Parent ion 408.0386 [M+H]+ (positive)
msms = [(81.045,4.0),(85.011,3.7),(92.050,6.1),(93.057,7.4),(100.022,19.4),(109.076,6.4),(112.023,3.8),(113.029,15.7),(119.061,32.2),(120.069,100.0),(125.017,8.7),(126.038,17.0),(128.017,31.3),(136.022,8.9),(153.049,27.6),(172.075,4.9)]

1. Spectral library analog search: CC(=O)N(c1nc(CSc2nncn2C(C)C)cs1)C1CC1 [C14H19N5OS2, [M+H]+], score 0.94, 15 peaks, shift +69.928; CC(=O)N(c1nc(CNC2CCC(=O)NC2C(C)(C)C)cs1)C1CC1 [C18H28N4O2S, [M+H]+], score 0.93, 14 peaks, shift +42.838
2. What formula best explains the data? C17H18BrN3O2S
3. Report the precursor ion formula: C17H19BrN3O2S+
4. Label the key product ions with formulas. 153.049 C7H9N2S+, 136.022 C7H6NS+, 125.017 C5H5N2S+, 100.022 C4H6NS+
5. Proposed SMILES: CC(=O)N(c1nc(CN2CCOc3ccc(Br)cc32)cs1)C1CC1
6. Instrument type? Bruker timsTOF Pro 2
7. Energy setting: 60 eV
8. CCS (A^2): 179.7
